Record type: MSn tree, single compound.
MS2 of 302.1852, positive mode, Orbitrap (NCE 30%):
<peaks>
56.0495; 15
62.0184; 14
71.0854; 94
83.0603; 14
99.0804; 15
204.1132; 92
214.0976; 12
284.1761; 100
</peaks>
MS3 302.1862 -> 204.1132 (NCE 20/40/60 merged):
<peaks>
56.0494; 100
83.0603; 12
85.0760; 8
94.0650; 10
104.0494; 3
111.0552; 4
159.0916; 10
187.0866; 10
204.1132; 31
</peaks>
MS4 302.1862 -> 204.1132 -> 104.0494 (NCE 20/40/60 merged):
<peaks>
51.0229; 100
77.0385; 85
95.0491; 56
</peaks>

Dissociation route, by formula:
C17H24N3O2+ -(C6H10O)-> C11H14N3O+
Which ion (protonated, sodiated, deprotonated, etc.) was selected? [M+H]+
Chemical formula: C17H23N3O2
Canonical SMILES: CCCC(C)C(=O)Nc1c(C)n(C)n(-c2ccccc2)c1=O
